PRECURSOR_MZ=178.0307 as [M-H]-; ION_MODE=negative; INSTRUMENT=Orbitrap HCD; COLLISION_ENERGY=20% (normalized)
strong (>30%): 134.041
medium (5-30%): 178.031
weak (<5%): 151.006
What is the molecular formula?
C9H6FNO2
Looking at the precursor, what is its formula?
C9H5FNO2-
Can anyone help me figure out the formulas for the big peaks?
134.041 C8H5FN-
What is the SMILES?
O=C(O)c1cc2c(F)cccc2[nH]1
State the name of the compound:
4-Fluoro-1H-indole-2-carboxylic acid
